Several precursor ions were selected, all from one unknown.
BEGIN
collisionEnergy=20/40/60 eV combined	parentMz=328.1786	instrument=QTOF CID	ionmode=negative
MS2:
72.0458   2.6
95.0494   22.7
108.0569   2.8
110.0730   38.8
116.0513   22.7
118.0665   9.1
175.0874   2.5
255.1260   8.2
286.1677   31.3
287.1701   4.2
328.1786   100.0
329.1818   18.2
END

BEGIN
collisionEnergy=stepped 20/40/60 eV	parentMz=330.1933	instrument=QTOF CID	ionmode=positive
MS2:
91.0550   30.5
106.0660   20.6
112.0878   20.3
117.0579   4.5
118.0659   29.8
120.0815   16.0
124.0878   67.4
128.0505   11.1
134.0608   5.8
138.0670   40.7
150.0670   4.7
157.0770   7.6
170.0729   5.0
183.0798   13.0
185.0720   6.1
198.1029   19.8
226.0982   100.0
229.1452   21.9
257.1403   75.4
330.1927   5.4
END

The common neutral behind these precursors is 329.1859 from 328.1786 as [M-H]-, 329.1860 from 330.1933 as [M+H]+.
Q: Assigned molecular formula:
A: C17H23N5O2
Q: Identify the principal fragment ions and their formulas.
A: from the [M+H]+ precursor, 257.1403 C14H17N4O+; 226.0982 C13H12N3O+; 138.0670 C6H8N3O+; 124.0878 C6H10N3+; 91.0550 C7H7+
Q: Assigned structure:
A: CC(=O)N(C)Cc1ccccc1NCC(=O)Nc1cc(C)nn1C
